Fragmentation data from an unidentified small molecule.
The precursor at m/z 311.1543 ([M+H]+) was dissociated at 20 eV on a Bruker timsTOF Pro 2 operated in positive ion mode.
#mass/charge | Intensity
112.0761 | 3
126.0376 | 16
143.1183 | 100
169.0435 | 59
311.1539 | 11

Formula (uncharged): C14H22N4O2S. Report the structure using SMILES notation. CNC(=O)C1CCCN(C(=O)NCc2nc(C)c(C)s2)C1. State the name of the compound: N1-[(4,5-dimethyl-1,3-thiazol-2-yl)methyl]-N3-methylpiperidine-1,3-dicarboxamide.
